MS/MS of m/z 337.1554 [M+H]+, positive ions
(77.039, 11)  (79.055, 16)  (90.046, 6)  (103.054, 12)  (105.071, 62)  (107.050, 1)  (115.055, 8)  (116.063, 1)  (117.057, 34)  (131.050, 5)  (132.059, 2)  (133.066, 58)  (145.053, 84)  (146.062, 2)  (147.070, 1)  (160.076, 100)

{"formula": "C20H20N2O3", "fragments": "160.076 C10H10NO+; 145.053 C9H7NO+; 133.066 C9H9O+; 117.057 C8H7N+; 105.071 C8H9+; 103.054 C8H7+; 79.055 C6H7+; 77.039 C6H5+", "smiles": "COc1ccc2[nH]cc(CC(=O)NC3CCc4c(O)cccc43)c2c1", "instrument": "Bruker timsTOF Pro 2", "collision_energy": "60 eV", "ccs": "182.3"}
